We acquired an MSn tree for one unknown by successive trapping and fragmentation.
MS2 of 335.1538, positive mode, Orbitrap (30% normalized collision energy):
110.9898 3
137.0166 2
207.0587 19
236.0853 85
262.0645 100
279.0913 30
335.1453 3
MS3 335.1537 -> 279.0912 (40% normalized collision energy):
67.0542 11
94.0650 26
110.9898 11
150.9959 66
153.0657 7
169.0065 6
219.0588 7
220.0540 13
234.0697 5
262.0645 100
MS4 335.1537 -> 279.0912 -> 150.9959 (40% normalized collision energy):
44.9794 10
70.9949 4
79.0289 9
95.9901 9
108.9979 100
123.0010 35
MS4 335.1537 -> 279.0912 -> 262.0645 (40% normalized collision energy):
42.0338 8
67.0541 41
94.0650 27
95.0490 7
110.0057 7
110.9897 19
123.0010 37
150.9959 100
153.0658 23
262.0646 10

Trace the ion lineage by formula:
C16H23N4O2S+ -(C4H8)-> C12H15N4O2S+ -(C6H12N2O)-> C6H3N2OS+
C16H23N4O2S+ -(C4H8)-> C12H15N4O2S+ -(H3N)-> C12H12N3O2S+
How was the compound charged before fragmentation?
[M+H]+
Chemical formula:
C16H22N4O2S
Best-matching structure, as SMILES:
CC(C)(C)NC(=O)N1CCCC(c2nnc(-c3ccsc3)o2)C1
